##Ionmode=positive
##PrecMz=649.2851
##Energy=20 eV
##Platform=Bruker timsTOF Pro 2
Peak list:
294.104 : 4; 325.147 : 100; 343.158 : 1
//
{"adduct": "[2M+H]+", "formula": "C18H17FN4O", "precursor_ion": "C36H35F2N8O2+", "smiles": "CNCc1cccc(NC(=O)c2ccn(-c3ccc(F)cc3)n2)c1"}
